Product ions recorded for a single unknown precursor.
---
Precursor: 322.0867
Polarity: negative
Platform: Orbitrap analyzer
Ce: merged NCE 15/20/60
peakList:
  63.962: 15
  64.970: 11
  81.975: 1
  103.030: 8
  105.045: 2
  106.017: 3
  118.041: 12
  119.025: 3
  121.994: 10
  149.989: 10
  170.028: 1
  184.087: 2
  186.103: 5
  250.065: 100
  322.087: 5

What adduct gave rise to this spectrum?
[M-H]-
Identify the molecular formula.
C14H17N3O4S
Which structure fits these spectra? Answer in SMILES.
N#Cc1cncc(S(=O)(=O)N(CCC(=O)O)C2CCCC2)c1
